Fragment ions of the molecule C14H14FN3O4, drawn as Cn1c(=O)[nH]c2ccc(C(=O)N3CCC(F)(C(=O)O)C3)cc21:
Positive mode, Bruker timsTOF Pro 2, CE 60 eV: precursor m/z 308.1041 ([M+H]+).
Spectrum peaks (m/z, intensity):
≤ 5 % | 118.052; 88.055 [C4H7FN+]; 87.025 [C4H4FO+]; 86.040 [C4H5FN+]; 68.050 [C4H6N+]; 65.039
5–30 % | 175.050 [C9H7N2O2+]
> 30 % | 147.056 [C8H7N2O+]; 119.061 [C7H7N2+]; 92.050
Collision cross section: 173.0
